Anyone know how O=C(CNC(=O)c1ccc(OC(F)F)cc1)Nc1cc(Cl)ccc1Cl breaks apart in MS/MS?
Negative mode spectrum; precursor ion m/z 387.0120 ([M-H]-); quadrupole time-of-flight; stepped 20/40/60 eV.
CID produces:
large (> 30 %): [159.9728 / 226.0319 / 387.0123]
medium (5–30 %): [114.0356 / 182.0426]
small (≤ 5 %): [123.9962 / 198.0369]
CCS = 185.3
